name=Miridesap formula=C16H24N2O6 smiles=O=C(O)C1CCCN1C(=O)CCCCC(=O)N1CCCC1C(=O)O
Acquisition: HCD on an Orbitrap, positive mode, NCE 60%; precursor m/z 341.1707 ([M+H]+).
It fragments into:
**tall, > 30 %** 70.065 [C4H8N+]
**medium, 5–30 %** 55.054 [C4H7+] 116.070 [C5H10NO2+] 198.113 [C10H16NO3+]
**short, ≤ 5 %** 83.049 [C5H7O+] 111.044 [C6H7O2+] 114.055 [C5H8NO2+]
